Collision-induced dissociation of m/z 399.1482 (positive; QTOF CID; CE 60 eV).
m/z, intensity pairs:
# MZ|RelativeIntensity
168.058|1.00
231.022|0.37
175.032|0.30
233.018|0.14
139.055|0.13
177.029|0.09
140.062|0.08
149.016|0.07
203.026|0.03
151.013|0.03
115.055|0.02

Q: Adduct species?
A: [M+H]+
Q: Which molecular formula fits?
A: C22H23ClN2O3
Q: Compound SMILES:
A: O=C(c1ccc(Oc2cccc(Cl)c2)cc1)N1CCC(N2CCCC2=O)CC1
Q: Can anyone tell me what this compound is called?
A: 1-{1-[4-(3-chlorophenoxy)benzoyl]piperidin-4-yl}pyrrolidin-2-one
